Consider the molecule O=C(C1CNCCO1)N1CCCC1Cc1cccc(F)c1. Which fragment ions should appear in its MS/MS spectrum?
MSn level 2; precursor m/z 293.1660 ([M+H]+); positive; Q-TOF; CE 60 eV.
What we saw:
mass,RA
83.030,7.2
86.061,54.0
109.046,100.0
115.055,15.3
123.061,4.1
133.046,11.9
135.062,29.8
146.054,4.4
147.061,2.7
148.069,5.3
163.093,3.3
180.119,2.1
